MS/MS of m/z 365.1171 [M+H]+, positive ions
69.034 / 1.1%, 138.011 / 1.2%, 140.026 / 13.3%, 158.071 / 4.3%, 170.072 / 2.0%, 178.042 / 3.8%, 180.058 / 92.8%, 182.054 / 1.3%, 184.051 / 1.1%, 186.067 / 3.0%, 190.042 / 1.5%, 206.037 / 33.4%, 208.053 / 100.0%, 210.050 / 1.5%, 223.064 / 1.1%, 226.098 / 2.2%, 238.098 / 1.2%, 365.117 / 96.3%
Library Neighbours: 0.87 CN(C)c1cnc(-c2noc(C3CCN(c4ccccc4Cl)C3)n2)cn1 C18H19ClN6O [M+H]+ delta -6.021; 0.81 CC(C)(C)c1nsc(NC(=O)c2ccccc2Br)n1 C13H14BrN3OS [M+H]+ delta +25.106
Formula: C20H17ClN4O
Smiles: Clc1ccccc1N1CCC(c2nc(-c3cccc4[nH]ccc34)no2)C1
Name: 4-{5-[1-(2-chlorophenyl)pyrrolidin-3-yl]-1,2,4-oxadiazol-3-yl}-1H-indole
Instrument: Bruker timsTOF Pro 2
Collision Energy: 20 eV
Ccs: 187.0
